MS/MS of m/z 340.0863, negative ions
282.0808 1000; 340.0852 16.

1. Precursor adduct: [M-H]-
2. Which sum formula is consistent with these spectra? C15H19NO6S
3. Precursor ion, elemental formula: C15H18NO6S-
4. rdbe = 7
5. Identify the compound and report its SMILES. CC1(C)OCC2CC21NS(=O)(=O)c1ccc(OCC(=O)O)cc1
6. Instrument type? Bruker timsTOF Pro 2
7. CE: 20 eV
8. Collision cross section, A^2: 193.4
